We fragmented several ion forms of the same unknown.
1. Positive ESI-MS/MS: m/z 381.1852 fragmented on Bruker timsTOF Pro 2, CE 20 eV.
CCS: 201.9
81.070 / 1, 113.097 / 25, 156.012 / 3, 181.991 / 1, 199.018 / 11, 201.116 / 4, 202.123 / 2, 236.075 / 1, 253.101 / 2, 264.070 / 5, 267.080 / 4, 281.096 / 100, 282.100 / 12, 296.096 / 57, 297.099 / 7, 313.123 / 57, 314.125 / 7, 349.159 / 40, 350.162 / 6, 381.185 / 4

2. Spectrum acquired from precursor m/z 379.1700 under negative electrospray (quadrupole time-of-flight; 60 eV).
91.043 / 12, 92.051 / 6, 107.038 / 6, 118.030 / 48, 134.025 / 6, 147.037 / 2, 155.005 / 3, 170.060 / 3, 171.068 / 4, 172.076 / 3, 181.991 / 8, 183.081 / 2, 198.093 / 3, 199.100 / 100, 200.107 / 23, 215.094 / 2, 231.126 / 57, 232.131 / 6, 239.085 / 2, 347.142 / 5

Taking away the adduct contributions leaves 380.1779 from 381.1852 as [M+H]+, 380.1773 from 379.1700 as [M-H]-.
- Molecular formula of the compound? C19H28N2O4S
- Fragment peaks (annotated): from the [M+H]+ precursor, 349.159 C18H25N2O3S+; 313.123 C14H21N2O4S+; 296.096 C14H18NO4S+; 281.096 C13H17N2O3S+; 113.097 C7H13O+
- Canonical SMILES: COC1(C(=O)Nc2ccc(S(=O)(=O)NC3CCCC3)cc2)CCCCC1
- Name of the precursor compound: N-[4-(cyclopentylsulfamoyl)phenyl]-1-methoxycyclohexane-1-carboxamide
